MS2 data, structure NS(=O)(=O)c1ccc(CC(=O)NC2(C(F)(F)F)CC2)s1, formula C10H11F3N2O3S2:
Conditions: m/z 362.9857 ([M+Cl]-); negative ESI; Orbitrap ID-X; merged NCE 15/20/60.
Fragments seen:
61.9701 | 82 "NOS-"; 63.9619 | 24 "O2S-"; 77.9650 | 128 "NO2S-"; 78.9728 | 35 "HNO2S-"; 79.9806 | 649 "H2NO2S-"; 94.9956 | 64 "C5H3S-"; 175.9838 | 354 "C5H6NO2S2-"; 327.0083 | 1000 "C10H10F3N2O3S2-"; 362.9853 | 52
